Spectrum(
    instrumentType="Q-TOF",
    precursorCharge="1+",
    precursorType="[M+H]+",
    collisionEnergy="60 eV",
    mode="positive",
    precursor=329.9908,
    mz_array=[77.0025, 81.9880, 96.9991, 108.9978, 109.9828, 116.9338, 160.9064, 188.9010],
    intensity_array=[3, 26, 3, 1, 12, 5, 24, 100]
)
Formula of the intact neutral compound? C11H12BrN3O2S. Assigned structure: CC(=O)NC(C)(C)c1noc(-c2sccc2Br)n1. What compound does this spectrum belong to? N-{2-[5-(3-bromothiophen-2-yl)-1,2,4-oxadiazol-3-yl]propan-2-yl}acetamide.
